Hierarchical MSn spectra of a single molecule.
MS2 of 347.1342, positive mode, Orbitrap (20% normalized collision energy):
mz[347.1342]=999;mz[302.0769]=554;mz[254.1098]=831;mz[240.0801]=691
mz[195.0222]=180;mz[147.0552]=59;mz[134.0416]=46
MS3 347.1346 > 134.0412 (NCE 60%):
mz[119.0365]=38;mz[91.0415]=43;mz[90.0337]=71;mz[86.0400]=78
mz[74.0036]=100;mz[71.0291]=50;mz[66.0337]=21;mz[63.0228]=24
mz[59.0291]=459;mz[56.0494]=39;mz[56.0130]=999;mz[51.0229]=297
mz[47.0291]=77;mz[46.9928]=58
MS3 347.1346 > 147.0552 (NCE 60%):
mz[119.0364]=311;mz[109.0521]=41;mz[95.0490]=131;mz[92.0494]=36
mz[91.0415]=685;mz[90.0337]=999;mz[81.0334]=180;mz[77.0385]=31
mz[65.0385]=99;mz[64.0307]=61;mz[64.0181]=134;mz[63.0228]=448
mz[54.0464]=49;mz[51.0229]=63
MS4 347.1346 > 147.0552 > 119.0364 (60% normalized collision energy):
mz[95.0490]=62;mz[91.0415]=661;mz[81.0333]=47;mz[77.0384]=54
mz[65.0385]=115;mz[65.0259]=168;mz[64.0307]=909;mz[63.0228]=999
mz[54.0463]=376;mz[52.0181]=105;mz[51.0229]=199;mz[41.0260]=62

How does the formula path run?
C14H21F2N4O2S+ -(C9H15N3OS)-> C5H6F2NO+
C14H21F2N4O2S+ -(C6H14F2N2OS)-> C8H7N2O+ -(CH2N)-> C7H5NO+
{"adduct": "[M+H]+", "formula": "C14H20F2N4O2S", "smiles": "N(C)=S(=O)(c1ccc(NC(=O)N2CCC(F)(F)C2)cc1)N(C)C"}
